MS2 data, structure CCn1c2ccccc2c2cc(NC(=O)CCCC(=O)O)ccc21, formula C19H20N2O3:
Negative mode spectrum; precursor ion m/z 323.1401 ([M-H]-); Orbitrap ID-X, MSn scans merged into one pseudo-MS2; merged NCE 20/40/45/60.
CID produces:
323.139	421	C19H19N2O3-
279.150	278	C18H19N2O-
250.110	85	C16H14N2O-
207.056	999	C13H7N2O-
206.097	134
190.066	125	C14H8N-
180.069	156	C12H8N2-
69.034	61	C4H5O-
